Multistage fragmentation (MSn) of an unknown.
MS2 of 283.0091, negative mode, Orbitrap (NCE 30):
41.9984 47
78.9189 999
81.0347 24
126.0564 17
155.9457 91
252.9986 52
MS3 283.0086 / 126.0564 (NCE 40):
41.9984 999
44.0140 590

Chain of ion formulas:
C11H12BrN2O2-, minus C5H4BrN gives C6H8NO2-
Adduct	[M-H]-
Formula	C11H13BrN2O2
Smiles	O=C(NC1(CCO)CC1)c1ccncc1Br
